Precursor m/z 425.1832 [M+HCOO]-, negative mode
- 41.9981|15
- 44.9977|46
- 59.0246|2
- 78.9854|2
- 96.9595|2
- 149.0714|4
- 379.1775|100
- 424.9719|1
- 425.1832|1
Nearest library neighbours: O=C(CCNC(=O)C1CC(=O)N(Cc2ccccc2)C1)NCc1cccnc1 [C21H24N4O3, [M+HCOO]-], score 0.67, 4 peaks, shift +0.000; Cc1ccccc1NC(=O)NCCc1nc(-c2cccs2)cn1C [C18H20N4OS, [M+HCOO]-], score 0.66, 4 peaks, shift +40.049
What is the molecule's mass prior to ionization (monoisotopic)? 380.1848
Empirical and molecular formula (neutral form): C21H24N4O3
Putative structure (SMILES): C(=O)(NCC1CC(=O)N(Cc2ccccc2)C1)c1ccc(CNC(N)=O)cc1
Instrument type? Orbitrap ID-X
Energy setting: merged NCE 15/20/60
